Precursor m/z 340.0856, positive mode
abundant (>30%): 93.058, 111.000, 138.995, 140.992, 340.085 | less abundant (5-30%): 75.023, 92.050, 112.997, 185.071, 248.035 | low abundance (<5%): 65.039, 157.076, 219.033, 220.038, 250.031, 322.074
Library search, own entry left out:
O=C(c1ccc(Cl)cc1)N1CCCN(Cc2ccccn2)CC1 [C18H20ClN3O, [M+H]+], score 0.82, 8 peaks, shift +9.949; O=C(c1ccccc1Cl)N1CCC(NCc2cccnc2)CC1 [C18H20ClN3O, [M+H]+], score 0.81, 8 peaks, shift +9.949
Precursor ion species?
[M+H]+
Mass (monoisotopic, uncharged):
339.0775
What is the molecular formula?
C18H14ClN3O2
Give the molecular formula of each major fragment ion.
248.035 C12H9ClN2O2+; 138.995 C7H4ClO+; 111.000 C6H4Cl+; 93.058 C6H7N+; 92.050 C6H6N+
Going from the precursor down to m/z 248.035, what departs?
C6H6N
Assigned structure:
Clc1ccc(C(=O)Nc2ncccc2OCc2ccncc2)cc1
Name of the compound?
4-chloro-N-{3-[(pyridin-4-yl)methoxy]pyridin-2-yl}benzamide
Instrument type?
Bruker timsTOF Pro 2
Energy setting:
stepped 20/40/60 eV
CCS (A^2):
180.6
